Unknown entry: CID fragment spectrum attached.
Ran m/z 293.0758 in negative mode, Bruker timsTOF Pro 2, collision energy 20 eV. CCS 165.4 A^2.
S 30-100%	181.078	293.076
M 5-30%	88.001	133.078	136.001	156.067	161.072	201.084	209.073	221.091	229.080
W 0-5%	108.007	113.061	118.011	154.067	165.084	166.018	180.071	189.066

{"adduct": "[M-H]-", "formula": "C11H13F3N2O4", "smiles": "CCCCC(NC(=O)c1ncoc1C(F)(F)F)C(=O)O"}
